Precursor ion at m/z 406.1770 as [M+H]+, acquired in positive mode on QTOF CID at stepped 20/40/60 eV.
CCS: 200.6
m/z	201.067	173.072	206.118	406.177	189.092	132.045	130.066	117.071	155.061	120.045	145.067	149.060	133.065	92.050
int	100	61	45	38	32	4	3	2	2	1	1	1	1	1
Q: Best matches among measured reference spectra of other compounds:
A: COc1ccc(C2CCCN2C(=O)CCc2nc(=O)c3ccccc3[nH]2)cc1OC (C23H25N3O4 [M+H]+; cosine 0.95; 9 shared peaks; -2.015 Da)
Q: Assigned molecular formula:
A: C23H23N3O4
Q: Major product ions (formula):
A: 206.118 C12H16NO2+, 201.067 C11H9N2O2+, 189.092 C12H13O2+, 173.072 C10H9N2O+, 132.045 C8H6NO+
Q: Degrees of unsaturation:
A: 14
Q: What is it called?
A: 2-{3-[2-(2,3-dihydro-1,4-benzodioxin-6-yl)pyrrolidin-1-yl]-3-oxopropyl}-3,4-dihydroquinazolin-4-one
Q: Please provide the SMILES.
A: O=C(CCc1nc2ccccc2c(=O)[nH]1)N1CCCC1c1ccc2c(c1)OCCO2
